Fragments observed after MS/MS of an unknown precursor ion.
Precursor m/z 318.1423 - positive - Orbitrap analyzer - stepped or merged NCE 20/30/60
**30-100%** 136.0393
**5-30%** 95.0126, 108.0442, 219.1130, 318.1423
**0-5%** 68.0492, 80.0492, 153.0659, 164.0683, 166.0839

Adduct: [M+H]+
Fragments: 219.1130 C12H15N2O2+, 166.0839 C7H11F3N+, 153.0659 C7H9N2O2+, 136.0393 C7H6NO2+, 108.0442 C6H6NO+, 80.0492 C5H6N+, 68.0492 C4H6N+
Formula: C14H18F3N3O2
Groups: amide, tertiary amine, pyridine, piperidine, trifluoromethyl
Smiles: Cn1cc(C(=O)NC2CCN(CC(F)(F)F)CC2)ccc1=O
